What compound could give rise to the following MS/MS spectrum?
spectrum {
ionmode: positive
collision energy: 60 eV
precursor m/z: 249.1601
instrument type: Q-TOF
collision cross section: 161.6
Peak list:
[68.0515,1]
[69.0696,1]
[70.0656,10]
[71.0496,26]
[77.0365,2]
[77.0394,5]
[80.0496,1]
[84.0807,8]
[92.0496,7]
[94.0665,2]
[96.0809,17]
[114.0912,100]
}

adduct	[M+H]+
neutral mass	248.1525
precursor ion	C14H21N2O2+
fragments	114.0912 C6H12NO+, 96.0809 C6H10N+, 84.0807 C5H10N+, 71.0496 C4H7O+, 70.0656 C4H8N+
diagnostic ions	84.0807 = tetrahydropyridinium (piperidine type), 77.0394 = phenyl
formula	C14H20N2O2
rdbe	6
groups	amide, alcohol, tertiary amine, benzene ring, piperidine
smiles	O=C(CCN1CCC(O)CC1)Nc1ccccc1
